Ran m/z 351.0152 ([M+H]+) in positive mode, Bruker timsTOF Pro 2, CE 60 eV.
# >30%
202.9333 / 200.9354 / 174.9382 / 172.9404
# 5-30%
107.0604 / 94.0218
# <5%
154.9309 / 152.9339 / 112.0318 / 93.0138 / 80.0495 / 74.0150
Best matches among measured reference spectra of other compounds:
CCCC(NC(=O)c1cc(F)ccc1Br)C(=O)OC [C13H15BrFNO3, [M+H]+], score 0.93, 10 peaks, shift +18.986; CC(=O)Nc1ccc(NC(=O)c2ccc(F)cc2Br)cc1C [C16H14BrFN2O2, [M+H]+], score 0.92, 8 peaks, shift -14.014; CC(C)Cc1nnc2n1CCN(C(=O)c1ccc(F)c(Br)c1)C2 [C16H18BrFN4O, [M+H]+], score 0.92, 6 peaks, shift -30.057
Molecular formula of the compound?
C15H12BrFN2O2
Known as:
2-bromo-N-(4-acetamidophenyl)-4-fluorobenzamide
Candidate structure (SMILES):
c1cc(NC(=O)c2ccc(F)cc2Br)ccc1NC(C)=O
